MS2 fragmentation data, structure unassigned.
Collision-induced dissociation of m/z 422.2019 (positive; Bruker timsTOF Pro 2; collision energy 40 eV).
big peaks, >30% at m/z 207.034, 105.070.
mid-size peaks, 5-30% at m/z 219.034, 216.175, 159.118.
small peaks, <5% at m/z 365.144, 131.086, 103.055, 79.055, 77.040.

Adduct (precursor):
[M+H]+
State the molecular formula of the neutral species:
C23H27N5OS
Elucidated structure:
n12c(CN(CC)C(Cc3ccc(C)cc3)C3CC3)nnc1n(C)c(=O)c1sccc12
